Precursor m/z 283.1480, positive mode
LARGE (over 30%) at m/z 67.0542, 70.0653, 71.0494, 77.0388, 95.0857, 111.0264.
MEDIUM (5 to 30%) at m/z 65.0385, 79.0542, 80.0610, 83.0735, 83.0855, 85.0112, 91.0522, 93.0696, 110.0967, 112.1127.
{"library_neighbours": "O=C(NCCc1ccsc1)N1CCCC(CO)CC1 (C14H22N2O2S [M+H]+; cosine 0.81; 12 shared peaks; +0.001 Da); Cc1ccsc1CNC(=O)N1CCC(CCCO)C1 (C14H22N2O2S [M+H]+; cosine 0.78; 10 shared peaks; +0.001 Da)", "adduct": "[M+H]+", "formula": "C14H22N2O2S", "smiles": "O=C(NCCc1cccs1)N1CCCC1CCCO", "name": "2-(3-hydroxypropyl)-N-[2-(thiophen-2-yl)ethyl]pyrrolidine-1-carboxamide", "instrument": "Bruker timsTOF Pro 2", "collision_energy": "60 eV", "ccs": "163.9"}
